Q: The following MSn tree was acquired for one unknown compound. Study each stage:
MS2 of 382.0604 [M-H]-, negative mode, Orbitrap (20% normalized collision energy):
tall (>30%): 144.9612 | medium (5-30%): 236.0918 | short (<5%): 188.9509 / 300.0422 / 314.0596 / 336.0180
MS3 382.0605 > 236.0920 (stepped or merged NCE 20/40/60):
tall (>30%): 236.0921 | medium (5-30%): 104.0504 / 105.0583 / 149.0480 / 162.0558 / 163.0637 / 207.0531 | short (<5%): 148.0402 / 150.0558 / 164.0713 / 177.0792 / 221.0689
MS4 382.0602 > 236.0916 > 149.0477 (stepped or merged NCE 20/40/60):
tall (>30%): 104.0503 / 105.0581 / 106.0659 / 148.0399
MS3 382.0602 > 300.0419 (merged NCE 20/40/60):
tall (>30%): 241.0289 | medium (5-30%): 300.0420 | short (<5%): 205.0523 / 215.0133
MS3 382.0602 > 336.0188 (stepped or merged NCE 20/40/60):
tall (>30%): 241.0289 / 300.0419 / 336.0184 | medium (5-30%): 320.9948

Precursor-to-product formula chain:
C18H18Cl2NO4- -(C6H4Cl2)-> C12H14NO4- -(C4H7O2)-> C8H7NO2-
C18H18Cl2NO4- -(C2H7ClO)-> C16H11ClNO3-
C18H18Cl2NO4- -(C2H6O)-> C16H12Cl2NO3-
{"formula": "C18H19Cl2NO4", "smiles": "CCOC(=O)C1=C(C)NC(C)=C(C(=O)OC)C1c1cccc(Cl)c1Cl", "name": "felodipine"}
